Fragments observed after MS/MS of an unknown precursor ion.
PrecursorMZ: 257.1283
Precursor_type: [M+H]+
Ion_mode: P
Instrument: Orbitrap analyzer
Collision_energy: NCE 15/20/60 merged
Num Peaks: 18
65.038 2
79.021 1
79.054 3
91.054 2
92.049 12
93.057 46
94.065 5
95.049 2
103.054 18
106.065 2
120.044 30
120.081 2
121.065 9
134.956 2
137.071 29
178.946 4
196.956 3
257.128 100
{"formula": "C15H16N2O2", "smiles": "O=C(Cc1cccnc1)NC(CO)c1ccccc1"}
